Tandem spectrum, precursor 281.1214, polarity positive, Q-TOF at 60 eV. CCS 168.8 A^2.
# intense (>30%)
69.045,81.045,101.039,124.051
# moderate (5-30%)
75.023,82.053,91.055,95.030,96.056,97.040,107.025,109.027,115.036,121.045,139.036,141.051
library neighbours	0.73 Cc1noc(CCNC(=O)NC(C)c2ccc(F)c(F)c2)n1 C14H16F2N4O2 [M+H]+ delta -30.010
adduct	[M+H]+
formula	C13H14F2N4O
fragments	124.051 C5H6N3O+; 81.045 C4H5N2+; 69.045 C3H5N2+
smiles	CC(NC(=O)Nc1cnn(C)c1)c1ccc(F)c(F)c1
